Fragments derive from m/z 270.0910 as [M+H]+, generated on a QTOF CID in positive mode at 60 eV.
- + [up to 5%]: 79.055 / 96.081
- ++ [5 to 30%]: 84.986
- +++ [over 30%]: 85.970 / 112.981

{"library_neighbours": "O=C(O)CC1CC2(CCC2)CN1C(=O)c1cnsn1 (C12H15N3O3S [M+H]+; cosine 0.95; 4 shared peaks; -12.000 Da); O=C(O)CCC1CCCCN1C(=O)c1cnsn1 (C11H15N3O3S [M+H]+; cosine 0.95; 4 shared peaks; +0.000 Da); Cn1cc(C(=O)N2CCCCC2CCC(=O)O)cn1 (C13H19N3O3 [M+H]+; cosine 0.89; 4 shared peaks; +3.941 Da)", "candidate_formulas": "C11H15N3O3S (+1.2 ppm), C9H17FNO5P (+3.3 ppm), C6H16ClN7OS (+4.3 ppm), C8H13F2N3O5 (+5.2 ppm); 27 CHNOPSFCl formulas within 10 ppm", "formula": "C11H15N3O3S", "fragments": "112.981 C3HN2OS+; 96.081 C6H10N+; 84.986 C2HN2S+", "smiles": "O=C(O)CCC1CCCN(C(=O)c2cnsn2)C1"}
